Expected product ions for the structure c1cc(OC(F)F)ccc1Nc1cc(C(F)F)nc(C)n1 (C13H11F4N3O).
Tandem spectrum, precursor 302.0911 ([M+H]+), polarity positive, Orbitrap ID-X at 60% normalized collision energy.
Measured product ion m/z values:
(42.0337 : 0.18);
(123.0350 : 0.17) C6H4FN2+;
(173.0509 : 0.17);
(184.0567 : 0.20);
(191.0613 : 0.17);
(211.0677 : 0.24);
(214.0473 : 0.21);
(235.0915 : 0.34) C12H11F2N3+;
(241.0582 : 0.32);
(261.0644 : 1.00);
(302.0911 : 0.21) C13H12F4N3O+
